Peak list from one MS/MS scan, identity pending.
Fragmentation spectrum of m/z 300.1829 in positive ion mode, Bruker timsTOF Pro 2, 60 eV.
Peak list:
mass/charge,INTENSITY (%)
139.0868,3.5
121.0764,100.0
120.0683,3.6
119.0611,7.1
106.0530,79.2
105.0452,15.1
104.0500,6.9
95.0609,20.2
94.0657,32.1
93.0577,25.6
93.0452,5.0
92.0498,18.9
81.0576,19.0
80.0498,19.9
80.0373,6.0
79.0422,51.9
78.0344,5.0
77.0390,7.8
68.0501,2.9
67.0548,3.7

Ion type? [M+H]+. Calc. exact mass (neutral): 299.1746. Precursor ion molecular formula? C16H22N5O+. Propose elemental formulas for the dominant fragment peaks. 121.0764 C7H9N2+; 106.0530 C6H6N2+; 79.0422 C5H5N+. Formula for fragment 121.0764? C7H9N2+. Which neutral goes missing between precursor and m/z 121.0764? C9H13N3O. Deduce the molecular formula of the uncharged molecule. C16H21N5O. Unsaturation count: 9. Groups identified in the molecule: amide; aniline nitrogen; pyridine; pyrazole. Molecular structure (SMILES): N(C(=O)c1cc(N(C)C)ccn1)c1ccnn1C(C)C1CC1.
